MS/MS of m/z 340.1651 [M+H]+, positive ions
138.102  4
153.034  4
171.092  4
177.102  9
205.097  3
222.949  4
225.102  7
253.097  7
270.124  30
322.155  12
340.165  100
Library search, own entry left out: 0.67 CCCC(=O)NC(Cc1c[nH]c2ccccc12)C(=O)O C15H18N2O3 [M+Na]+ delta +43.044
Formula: C19H21N3O3
Give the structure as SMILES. COc1ccc2c(c1)CCN2C(=O)c1ccnc(NC(=O)C(C)C)c1
MS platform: Orbitrap ID-X
Collision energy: NCE 20
